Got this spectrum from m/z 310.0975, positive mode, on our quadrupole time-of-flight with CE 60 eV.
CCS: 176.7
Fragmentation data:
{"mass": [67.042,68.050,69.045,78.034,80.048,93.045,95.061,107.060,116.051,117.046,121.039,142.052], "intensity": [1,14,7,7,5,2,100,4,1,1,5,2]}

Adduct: [M+H]+
Neutral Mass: 309.0896
Precursor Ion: C12H16N5O3S+
Fragments: 121.039 C6H5N2O+; 95.061 C5H7N2+; 80.048 C5H6N+; 78.034 C5H4N+; 69.045 C3H5N2+
Formula: C12H15N5O3S
Rdbe: 8
Groups: amide, sulfonamide, pyridine, pyrazole
Smiles: c1cc(S(=O)(=O)NC)ncc1C(=O)NC(C)c1cc[nH]n1
